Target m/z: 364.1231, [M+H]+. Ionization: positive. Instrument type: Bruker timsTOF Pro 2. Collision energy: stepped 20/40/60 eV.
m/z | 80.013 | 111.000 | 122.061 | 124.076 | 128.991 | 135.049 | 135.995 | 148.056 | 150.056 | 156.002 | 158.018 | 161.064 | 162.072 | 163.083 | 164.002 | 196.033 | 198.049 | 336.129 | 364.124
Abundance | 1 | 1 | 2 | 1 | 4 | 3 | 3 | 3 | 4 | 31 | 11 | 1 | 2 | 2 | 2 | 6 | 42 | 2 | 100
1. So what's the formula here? C18H19ClFN3O2
2. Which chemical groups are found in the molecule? amide, aniline nitrogen, benzene ring, pyrrolidine, aryl fluoride, aryl chloride
3. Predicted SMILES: O=C(NC1CCN(c2ccc(Cl)cc2F)C1)c1onc2c1CCCC2
